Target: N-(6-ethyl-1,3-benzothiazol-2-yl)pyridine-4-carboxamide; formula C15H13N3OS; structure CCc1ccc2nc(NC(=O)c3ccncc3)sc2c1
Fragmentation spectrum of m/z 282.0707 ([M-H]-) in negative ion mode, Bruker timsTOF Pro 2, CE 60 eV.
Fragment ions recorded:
Major (30-100%): 134.0073 [C7H4NS-], 161.0180 [C8H5N2S-]
Moderate (5-30%): 78.0356 [C5H4N-], 135.0029, 176.0178 [C9H6NOS-], 176.0413 [C9H8N2S-]
Minor (0-5%): 146.0372, 175.0335 [C9H7N2S-]
Ion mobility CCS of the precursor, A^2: 167.7
